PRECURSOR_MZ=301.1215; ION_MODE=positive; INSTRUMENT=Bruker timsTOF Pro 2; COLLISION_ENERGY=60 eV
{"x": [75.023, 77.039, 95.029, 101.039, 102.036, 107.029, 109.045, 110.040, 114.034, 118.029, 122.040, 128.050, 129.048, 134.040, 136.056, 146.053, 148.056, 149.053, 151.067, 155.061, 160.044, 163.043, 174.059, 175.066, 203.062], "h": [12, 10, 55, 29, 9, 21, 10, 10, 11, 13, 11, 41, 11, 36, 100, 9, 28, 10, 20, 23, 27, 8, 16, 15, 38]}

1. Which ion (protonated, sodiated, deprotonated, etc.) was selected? [M+H]+
2. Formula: C14H13FN6O
3. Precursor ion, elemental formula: C14H14FN6O+
4. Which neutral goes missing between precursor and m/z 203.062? C3H6N4
5. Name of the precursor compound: 1-(2-fluorophenyl)-5-methyl-N-(4-methyl-4H-1,2,4-triazol-3-yl)-1H-pyrazole-4-carboxamide
6. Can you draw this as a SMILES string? Cc1c(C(=O)Nc2nncn2C)cnn1-c1ccccc1F
